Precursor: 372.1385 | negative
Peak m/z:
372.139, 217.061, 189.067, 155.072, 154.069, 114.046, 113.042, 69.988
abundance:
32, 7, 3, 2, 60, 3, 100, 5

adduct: [M-H]-
candidate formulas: C11H19N9O6 (-0.1 ppm), C19H23N3O3S (-0.6 ppm), C19H21ClFN5 (-3.1 ppm); 85 CHNOPSFCl formulas within 10 ppm
formula: C19H23N3O3S
fragments: 217.061 C11H9N2O3-; 154.069 C8H12NS-
rdbe: 10
smiles: c1cc(CNC(=O)c2sc(C)nc2CC(C)C)ccc1N1CCOC1=O
instrument: Bruker timsTOF Pro 2
collision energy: stepped 20/40/60 eV
ccs: 201.7
